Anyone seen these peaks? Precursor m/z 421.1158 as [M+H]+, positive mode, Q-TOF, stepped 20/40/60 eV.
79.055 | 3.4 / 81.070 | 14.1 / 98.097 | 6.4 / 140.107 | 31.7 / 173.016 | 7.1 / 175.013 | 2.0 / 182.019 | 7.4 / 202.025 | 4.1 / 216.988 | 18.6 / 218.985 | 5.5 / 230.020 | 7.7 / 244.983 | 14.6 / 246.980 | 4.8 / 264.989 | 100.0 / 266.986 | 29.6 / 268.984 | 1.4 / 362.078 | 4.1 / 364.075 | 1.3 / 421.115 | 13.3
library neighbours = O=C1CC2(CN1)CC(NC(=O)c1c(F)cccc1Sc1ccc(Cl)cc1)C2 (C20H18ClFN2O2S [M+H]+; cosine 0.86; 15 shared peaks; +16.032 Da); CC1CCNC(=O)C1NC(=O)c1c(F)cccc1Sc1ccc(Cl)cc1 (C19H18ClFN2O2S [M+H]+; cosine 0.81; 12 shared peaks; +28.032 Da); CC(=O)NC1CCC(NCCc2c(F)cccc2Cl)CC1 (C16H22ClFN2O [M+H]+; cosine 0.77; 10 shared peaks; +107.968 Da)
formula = C21H22ClFN2O2S
fragments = 264.989 C13H7ClFOS+, 244.983 C13H6ClOS+, 216.988 C12H6ClS+, 140.107 C8H14NO+, 81.070 C6H9+
groups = amide; benzene ring; aryl fluoride; aryl chloride
smiles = C1(NC(C)=O)CCC(NC(=O)c2c(F)cccc2Sc2ccc(Cl)cc2)CC1
